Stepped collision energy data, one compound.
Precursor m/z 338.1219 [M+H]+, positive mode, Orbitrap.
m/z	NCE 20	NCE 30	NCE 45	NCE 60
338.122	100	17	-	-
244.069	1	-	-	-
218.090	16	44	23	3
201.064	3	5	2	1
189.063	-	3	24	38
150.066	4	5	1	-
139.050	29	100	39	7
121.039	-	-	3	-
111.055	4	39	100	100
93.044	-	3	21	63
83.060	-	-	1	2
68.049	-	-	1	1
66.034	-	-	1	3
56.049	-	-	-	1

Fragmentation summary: 218.090 C9H11F3N3+, 189.063 C8H8F3N2+, 93.044 C5H5N2+
What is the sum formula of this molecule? C15H14F3N5O
Annotation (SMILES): Nc1cccnc1C(=O)N1CCC(c2nccc(C(F)(F)F)n2)C1
